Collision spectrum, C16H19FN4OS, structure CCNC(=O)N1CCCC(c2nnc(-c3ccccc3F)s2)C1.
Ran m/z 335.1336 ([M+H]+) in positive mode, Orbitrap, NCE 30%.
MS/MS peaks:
[290.076, 100%]
[264.096, 19%]
[235.070, 11%]
[335.133, 4%]
[247.070, 3%]
